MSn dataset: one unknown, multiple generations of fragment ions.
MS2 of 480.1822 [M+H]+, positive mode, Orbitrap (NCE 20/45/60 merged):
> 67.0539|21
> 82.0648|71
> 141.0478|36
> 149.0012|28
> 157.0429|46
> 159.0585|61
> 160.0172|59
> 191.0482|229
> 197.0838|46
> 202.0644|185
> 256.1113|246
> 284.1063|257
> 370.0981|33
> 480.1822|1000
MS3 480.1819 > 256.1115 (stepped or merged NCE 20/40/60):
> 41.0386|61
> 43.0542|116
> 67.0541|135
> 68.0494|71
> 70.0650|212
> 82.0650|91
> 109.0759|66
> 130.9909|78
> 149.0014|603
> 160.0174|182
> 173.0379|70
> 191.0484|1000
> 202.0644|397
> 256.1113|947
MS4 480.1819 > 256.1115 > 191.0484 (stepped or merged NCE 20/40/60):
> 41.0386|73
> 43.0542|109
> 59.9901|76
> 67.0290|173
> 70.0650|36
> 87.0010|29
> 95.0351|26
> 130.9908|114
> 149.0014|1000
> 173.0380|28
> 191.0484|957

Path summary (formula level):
C22H31ClN5O3S+ -(C11H13ClN2O)-> C11H18N3O2S+
formula: C22H30ClN5O3S
name: 1-(3-CHLOROPHENYL)-4-(1-{[1-(PROPAN-2-YL)-1H-IMIDAZOL-4-YL]SULFONYL}PIPERIDINE-4-CARBONYL)PIPERAZINE
smiles: CC(C)n1cnc(S(=O)(=O)N2CCC(C(=O)N3CCN(c4cccc(Cl)c4)CC3)CC2)c1
